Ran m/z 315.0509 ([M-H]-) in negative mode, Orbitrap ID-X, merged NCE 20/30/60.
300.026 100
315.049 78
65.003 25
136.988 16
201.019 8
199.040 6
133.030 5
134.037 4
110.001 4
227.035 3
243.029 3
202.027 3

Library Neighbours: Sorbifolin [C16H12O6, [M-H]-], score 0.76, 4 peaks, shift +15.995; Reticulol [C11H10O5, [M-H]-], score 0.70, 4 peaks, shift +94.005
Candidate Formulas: C10H5FN10O2 (+0.2 ppm), C14H14F2O4S (+0.3 ppm), C16H12O7 (-0.4 ppm); 44 CHNOPSFCl formulas within 5 ppm
Formula: C16H12O7
Fragments: 300.026 C15H8O7-; 134.037 C8H6O2-; 133.030 C8H5O2-
Class: O-methylated flavonoids
Np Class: Shikimates and Phenylpropanoids > Flavonoids > Flavones
Name: 6-Methoxyluteolin
Smiles: COc1c(O)cc2oc(-c3ccc(O)c(O)c3)cc(=O)c2c1O
